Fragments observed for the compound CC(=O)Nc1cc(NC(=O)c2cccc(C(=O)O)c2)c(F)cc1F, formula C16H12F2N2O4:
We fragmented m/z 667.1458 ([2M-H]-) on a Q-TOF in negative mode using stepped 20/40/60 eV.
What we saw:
strong (>30%): 333.0696 [C16H11F2N2O4-]
medium (5-30%): 293.0573 [C16H9N2O4-] 269.0735 [C15H10FN2O2-] 249.0675 [C15H9N2O2-]
weak (<5%): 271.0529 [C14H8FN2O3-]
CCS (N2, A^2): 247.6
